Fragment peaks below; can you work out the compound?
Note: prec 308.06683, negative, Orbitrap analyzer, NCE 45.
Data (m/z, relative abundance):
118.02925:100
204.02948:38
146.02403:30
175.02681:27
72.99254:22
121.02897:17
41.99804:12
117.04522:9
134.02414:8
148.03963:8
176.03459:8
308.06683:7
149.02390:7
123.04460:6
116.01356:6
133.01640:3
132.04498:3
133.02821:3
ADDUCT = [M-H]-
FORMULA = C16H11N3O4
GROUPS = amide; benzene ring; pyridine
SMILES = O=C(Nc1cc(-c2ccccn2)no1)c1ccc2c(c1)OCO2
NAME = N-[3-(PYRIDIN-2-YL)-1,2-OXAZOL-5-YL]-2H-1,3-BENZODIOXOLE-5-CARBOXAMIDE
